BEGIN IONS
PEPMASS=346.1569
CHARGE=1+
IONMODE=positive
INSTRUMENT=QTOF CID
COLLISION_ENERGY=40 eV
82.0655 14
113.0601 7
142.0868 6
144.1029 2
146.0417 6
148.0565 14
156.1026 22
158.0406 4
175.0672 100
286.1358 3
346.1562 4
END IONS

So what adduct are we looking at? [M+H]+
What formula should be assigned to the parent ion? C18H21FN3O3+
Q: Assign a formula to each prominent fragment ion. 175.0672 C10H8FN2+; 158.0406 C10H5FN+; 156.1026 C8H14NO2+; 146.0417 C9H5FN+; 142.0868 C7H12NO2+; 113.0601 C6H9O2+; 82.0655 C5H8N+
Identify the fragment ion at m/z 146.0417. C9H5FN+
Determine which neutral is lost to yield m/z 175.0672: C8H13NO3
Anyone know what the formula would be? C18H20FN3O3
Q: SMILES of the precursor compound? COC(=O)C1CCN(C(=O)Cn2ccc(-c3ccc(F)cc3)n2)CC1
